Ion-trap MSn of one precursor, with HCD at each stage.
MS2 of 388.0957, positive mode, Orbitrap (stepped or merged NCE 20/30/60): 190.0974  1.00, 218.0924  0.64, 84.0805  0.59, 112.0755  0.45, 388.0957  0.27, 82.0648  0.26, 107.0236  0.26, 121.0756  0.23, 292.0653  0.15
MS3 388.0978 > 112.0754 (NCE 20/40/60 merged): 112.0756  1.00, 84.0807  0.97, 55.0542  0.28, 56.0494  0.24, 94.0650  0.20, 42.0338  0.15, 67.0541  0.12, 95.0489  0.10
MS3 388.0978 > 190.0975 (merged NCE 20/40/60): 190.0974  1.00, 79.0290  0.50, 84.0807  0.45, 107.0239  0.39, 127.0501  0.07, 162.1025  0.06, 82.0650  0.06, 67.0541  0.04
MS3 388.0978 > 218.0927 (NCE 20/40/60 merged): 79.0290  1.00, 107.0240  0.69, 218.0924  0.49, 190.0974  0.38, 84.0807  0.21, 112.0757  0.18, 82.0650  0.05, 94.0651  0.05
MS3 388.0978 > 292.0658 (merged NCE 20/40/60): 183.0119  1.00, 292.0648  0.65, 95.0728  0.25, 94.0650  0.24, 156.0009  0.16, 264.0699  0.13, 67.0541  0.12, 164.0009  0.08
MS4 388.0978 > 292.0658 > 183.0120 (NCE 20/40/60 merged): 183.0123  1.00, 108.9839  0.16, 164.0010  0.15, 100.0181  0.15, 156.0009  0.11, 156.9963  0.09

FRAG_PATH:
C18H16ClFN5O2+ -(C8H4ClFN2O)-> C10H12N3O+
C18H16ClFN5O2+ -(C7H4ClFN2)-> C11H12N3O2+
Anyone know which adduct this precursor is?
[M+H]+
Deduce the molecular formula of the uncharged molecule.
C18H15ClFN5O2
Structure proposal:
n1oc(C2CCN(c3oc(C)nc3C#N)CC2)nc1-c1ccc(Cl)cc1F
